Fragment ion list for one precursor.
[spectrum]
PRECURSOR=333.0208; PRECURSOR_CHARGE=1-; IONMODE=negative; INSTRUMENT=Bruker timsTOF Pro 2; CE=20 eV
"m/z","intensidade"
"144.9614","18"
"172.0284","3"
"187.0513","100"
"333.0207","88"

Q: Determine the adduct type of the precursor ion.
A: [M-H]-
Q: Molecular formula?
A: C16H12Cl2N2O2
Q: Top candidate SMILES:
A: CN1Cc2ccc(NC(=O)c3ccc(Cl)cc3Cl)cc2C1=O
Q: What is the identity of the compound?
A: 2,4-dichloro-N-(2-methyl-3-oxo-2,3-dihydro-1H-isoindol-5-yl)benzamide
